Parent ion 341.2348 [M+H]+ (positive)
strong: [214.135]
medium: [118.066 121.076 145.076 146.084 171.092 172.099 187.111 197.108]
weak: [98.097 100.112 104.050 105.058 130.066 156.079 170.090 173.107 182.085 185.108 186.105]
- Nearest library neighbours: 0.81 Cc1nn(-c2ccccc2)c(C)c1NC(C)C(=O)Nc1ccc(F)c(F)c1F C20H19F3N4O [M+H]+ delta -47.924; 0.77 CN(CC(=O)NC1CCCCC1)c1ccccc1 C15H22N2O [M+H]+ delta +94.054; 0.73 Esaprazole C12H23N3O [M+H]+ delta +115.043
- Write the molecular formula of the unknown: C20H28N4O
- Name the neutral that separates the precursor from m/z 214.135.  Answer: C7H13NO
- How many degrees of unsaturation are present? 9
- Structure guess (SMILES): Cc1nn(-c2ccccc2)c(C)c1NC(C)C(=O)N1CCCCCC1
- Instrument: Bruker timsTOF Pro 2
- CE: 40 eV
- CCS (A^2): 186.5
